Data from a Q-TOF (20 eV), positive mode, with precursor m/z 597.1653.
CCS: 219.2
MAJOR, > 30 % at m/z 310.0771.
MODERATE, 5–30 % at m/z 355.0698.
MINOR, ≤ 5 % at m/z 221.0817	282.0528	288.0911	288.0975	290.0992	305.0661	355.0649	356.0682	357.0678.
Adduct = [2M+Na]+
Formula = C12H12F3N3O2
